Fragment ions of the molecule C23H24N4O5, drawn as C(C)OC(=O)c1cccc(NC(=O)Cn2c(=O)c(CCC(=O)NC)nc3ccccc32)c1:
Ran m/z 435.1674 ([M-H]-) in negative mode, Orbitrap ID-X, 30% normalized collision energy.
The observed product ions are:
large [30-100%]: m/z 187.087, 244.108
medium [5-30%]: m/z 230.093
small [0-5%]: m/z 185.072, 213.066, 216.113, 222.076, 435.167
